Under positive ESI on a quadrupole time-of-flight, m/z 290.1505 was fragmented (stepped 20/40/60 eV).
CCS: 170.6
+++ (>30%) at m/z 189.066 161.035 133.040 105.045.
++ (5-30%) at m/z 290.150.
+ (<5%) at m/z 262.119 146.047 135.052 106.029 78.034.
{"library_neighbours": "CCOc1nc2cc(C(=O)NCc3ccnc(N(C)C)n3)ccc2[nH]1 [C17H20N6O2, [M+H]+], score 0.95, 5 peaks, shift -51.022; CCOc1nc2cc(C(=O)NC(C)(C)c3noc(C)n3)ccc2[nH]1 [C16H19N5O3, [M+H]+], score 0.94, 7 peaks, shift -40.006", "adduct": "[M+H]+", "neutral_mass": "289.1426", "formula": "C15H19N3O3", "rdbe": "8", "smiles": "CCOc1nc2ccc(C(=O)NCC3CCCO3)cc2[nH]1"}
